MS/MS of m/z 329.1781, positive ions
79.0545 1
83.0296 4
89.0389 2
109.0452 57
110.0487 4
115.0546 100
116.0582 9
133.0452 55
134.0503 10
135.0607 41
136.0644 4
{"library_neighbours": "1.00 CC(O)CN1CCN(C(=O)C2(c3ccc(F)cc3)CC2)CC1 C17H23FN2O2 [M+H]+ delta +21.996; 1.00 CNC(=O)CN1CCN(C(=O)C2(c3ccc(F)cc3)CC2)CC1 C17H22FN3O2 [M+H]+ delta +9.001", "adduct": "[M+H]+", "neutral_mass": "328.1699", "formula": "C18H21FN4O", "fragments": "135.0607 C9H8F+; 133.0452 C9H6F+; 115.0546 C9H7+; 109.0452 C7H6F+", "diagnostic_ions": "109.0452 = fluorobenzyl", "groups": "amide, benzene ring, piperidine, aryl fluoride", "smiles": "O=C(N1CCC(Cn2cncn2)CC1)C1(c2ccccc2F)CC1", "name": "1-[1-(2-fluorophenyl)cyclopropanecarbonyl]-4-[(1H-1,2,4-triazol-1-yl)methyl]piperidine", "instrument": "Bruker timsTOF Pro 2", "collision_energy": "60 eV", "ccs": "173.3"}
